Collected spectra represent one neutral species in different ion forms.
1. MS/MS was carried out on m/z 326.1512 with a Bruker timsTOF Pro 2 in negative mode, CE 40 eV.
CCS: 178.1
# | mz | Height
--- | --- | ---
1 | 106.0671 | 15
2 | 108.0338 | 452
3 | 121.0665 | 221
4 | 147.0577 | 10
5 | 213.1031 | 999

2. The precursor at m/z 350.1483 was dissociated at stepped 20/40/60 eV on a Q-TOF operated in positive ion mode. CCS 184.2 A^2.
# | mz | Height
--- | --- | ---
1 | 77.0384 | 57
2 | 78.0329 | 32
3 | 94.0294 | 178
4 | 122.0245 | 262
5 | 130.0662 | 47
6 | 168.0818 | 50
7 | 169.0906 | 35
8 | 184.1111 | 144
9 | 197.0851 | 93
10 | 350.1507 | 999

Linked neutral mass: 327.1585 from 326.1512 as [M-H]-; 327.1591 from 350.1483 as [M+Na]+
Formula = C18H21N3O3
Fragments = from the [M+Na]+ precursor, 197.0851 C13H11NO+; 168.0818 C12H10N+; 122.0245 C6H4NO2+; 94.0294 C5H4NO+; 77.0384 C6H5+
Smiles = CC(=O)N(C)CC(=O)Nc1cccnc1Oc1cccc(C)c1C
